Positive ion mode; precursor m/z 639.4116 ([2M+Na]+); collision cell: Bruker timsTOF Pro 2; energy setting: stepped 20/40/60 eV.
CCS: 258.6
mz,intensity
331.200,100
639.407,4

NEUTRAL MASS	308.2100
FORMULA	C17H28N2O3
PRECURSOR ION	C34H56N4NaO6+
FRAGMENTS	331.200 C17H28N2NaO3+
